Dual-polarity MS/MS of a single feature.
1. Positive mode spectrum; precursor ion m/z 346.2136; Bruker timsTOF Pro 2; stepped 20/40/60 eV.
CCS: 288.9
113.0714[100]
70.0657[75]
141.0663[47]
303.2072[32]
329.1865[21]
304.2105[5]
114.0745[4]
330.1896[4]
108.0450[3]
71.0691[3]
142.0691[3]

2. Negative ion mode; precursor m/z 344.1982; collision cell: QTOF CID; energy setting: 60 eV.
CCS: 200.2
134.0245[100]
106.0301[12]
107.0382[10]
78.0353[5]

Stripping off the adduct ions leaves 345.2063 from 346.2136 as [M+H]+, 345.2055 from 344.1982 as [M-H]-.
{"formula": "C19H27N3O3", "fragments": "from the [M-H]- precursor, 134.0245 C7H4NO2-, 107.0382 C6H5NO-, 106.0301 C6H4NO-, 78.0353 C5H4N-", "smiles": "NC(=O)N1CCCC1C(=O)Nc1ccc(OCC2CCCCC2)cc1"}
